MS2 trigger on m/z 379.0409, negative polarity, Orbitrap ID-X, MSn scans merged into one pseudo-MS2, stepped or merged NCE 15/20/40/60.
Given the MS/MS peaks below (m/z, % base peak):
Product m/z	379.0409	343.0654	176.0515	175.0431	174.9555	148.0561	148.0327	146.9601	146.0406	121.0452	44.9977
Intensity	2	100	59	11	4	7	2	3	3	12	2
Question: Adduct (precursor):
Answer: [M+Cl]-
Question: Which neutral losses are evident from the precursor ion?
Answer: ClH (hydrogen chloride) to 343.0654
Question: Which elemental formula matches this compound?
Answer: C18H14ClFN2O2
Question: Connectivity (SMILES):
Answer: Cc1c(Cl)cccc1NC(=O)Cc1cc(-c2ccc(F)cc2)on1
